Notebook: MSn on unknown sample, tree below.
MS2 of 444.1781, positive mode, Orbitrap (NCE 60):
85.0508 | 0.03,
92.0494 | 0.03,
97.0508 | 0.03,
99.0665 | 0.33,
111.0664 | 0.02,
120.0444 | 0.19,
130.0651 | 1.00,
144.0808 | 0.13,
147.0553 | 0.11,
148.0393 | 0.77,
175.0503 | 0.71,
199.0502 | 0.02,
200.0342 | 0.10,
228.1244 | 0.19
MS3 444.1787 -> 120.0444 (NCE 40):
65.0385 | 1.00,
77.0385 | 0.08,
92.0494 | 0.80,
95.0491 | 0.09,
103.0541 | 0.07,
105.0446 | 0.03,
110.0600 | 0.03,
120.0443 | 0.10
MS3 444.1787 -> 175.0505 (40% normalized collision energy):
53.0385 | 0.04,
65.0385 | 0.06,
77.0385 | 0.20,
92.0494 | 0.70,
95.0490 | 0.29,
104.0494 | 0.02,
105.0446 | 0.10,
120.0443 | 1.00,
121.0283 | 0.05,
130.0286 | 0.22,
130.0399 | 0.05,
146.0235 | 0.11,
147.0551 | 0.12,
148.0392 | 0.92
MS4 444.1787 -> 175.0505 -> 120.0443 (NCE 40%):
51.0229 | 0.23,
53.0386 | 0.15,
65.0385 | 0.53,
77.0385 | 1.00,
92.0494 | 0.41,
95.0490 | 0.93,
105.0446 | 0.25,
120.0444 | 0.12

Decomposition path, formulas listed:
C23H22N7O3+ -(C16H16N6O2)-> C7H6NO+
C23H22N7O3+ -(C14H15N5O)-> C9H7N2O2+ -(C2HNO)-> C7H6NO+
{"adduct": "[M+H]+", "formula": "C23H21N7O3", "class": "Organoheterocyclic compounds > Benzodiazepines", "smiles": "O=C(CC1NC(=O)c2ccccc2NC1=O)Nc1n[nH]c(CCc2c[nH]c3ccccc23)n1"}
